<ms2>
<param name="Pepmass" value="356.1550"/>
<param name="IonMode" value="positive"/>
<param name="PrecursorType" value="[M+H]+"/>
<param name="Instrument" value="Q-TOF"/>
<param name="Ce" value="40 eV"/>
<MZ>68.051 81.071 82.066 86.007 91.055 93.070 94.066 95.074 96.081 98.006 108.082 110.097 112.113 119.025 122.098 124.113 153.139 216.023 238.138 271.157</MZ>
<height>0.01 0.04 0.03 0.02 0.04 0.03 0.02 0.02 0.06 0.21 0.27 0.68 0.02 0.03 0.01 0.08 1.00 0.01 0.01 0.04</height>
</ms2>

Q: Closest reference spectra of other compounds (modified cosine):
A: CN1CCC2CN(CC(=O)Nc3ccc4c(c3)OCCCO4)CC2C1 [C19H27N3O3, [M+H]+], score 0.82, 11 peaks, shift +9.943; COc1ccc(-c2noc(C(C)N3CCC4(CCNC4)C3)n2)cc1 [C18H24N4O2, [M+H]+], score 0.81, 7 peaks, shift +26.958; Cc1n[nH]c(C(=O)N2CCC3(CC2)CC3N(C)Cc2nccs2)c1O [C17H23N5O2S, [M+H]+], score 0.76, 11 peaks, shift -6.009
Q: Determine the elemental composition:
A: C18H21N5OS
Q: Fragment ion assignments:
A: 271.157 C15H19N4O+, 153.139 C9H17N2+, 124.113 C8H14N+, 110.097 C7H12N+, 108.082 C7H10N+, 98.006 C4H4NS+, 96.081 C6H10N+, 81.071 C6H9+
Q: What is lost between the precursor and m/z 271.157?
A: C3H3NS
Q: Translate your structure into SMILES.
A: CN(Cc1nccs1)C1CC12CCN(C(=O)c1cc(C#N)c[nH]1)CC2
